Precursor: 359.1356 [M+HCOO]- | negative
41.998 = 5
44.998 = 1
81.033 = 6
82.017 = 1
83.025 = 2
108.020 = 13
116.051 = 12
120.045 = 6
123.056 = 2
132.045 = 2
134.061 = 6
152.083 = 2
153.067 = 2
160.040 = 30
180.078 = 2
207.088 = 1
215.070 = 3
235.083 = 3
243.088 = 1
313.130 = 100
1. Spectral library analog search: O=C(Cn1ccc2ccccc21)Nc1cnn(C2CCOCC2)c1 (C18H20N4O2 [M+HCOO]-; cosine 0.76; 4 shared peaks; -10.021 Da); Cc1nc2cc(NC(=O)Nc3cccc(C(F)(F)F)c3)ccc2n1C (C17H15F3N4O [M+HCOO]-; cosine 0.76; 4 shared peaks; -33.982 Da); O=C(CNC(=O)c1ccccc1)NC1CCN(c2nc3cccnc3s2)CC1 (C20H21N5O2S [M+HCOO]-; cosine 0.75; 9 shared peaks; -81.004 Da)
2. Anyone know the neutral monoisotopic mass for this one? 314.1379
3. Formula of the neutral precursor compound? C16H18N4O3
4. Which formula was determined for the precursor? C17H19N4O5-
5. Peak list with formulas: 313.130 C16H17N4O3-; 160.040 C9H6NO2-; 134.061 C8H8NO-; 116.051 C8H6N-; 108.020 C4H2N3O-
6. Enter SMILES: O=C(CNC(=O)c1ccccc1)Nc1cnn(C2CCOC2)c1
7. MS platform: Orbitrap ID-X, MSn scans merged into one pseudo-MS2
8. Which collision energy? stepped or merged NCE 15/20/40/60
